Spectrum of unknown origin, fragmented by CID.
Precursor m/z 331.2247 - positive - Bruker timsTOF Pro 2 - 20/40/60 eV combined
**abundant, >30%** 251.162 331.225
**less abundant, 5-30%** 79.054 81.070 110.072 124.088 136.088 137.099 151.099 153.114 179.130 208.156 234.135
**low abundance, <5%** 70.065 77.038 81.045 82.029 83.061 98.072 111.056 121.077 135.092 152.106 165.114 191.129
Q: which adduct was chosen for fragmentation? [M+H]+. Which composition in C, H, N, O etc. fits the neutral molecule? C17H26N6O. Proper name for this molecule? N-(cyclohex-2-en-1-yl)-3-{3-ethyl-5H,6H,7H,8H-[1,2,4]triazolo[4,3-a]pyrazin-7-yl}azetidine-1-carboxamide. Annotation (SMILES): CCc1nnc2n1CCN(C1CN(C(=O)NC3C=CCCC3)C1)C2.
